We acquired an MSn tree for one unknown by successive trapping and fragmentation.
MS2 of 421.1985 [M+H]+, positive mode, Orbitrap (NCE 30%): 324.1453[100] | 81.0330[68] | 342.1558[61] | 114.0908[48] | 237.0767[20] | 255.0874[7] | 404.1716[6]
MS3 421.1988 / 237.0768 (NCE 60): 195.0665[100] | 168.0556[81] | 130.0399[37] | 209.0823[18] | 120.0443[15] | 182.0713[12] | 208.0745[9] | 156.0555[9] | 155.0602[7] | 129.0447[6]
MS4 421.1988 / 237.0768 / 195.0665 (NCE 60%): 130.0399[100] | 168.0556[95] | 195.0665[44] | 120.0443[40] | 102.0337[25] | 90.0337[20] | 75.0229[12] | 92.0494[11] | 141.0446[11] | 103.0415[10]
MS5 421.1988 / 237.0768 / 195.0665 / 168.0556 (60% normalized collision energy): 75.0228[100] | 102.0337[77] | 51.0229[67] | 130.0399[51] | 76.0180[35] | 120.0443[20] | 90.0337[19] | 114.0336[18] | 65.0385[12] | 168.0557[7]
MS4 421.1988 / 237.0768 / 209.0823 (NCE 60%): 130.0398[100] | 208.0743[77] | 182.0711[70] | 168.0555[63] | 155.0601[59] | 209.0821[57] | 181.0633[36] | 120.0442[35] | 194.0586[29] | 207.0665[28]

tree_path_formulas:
C22H25N6O3+, minus C9H16N2O2 gives C13H9N4O+, minus C2H2O gives C11H7N4+, minus CHN gives C10H6N3+
C22H25N6O3+, minus C9H16N2O2 gives C13H9N4O+, minus CO gives C12H9N4+
Formula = C22H24N6O3
Smiles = Nc1c(C(=O)NCc2ccco2)c2nc3ccccc3nc2n1CCN1CCOCC1
